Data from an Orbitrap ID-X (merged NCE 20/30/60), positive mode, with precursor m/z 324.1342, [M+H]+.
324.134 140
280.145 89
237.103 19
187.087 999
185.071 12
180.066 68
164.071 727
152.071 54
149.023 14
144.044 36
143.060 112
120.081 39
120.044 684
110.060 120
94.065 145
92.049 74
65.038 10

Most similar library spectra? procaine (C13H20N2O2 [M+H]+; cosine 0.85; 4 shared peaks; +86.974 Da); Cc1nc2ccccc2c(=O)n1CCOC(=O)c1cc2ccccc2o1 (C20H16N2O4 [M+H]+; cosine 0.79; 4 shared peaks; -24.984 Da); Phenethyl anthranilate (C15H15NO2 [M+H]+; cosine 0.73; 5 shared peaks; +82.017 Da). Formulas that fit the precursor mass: C18H17N3O3 (-0.2 ppm), C13H18ClN7O (+2.4 ppm), C12H18N7O2P (+3.0 ppm); 21 CHNOPSFCl formulas within 5 ppm. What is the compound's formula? C18H17N3O3. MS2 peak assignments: 280.145 C17H18N3O+, 187.087 C11H11N2O+, 164.071 C9H10NO2+, 143.060 C9H7N2+, 120.044 C7H6NO+, 110.060 C6H8NO+, 94.065 C6H8N+, 92.049 C6H6N+. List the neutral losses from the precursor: CO2 (carbon dioxide) to 280.145. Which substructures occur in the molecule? ester, benzene ring, pyridine, pyrimidine. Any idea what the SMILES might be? Cc1ccc(C(=O)OCCn2c(C)nc3ccccc3c2=O)cn1.
